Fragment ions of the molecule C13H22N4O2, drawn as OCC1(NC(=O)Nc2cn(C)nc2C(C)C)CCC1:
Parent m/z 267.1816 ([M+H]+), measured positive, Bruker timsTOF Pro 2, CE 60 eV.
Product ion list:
69.0453:8[C3H5N2+] 80.0502:5[C5H6N+] 81.0454:23[C4H5N2+] 82.0530:12[C4H6N2+] 82.0657:5[C5H8N+] 94.0657:5[C6H8N+] 95.0608:4[C5H7N2+] 96.0561:16[C4H6N3+] 97.0403:11[C4H5N2O+] 107.0251:8[C5H3N2O+] 108.0689:3[C6H8N2+] 109.0278:5[C6H5O2+] 109.0766:9[C6H9N2+] 123.0934:4[C7H11N2+] 124.0514:100[C5H6N3O+] 124.0877:4[C6H10N3+] 136.0514:10 150.0668:19[C7H8N3O+] 166.0981:4[C8H12N3O+]
